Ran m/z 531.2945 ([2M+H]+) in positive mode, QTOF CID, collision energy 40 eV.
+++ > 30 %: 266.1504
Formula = C13H19N3O3
Rdbe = 6
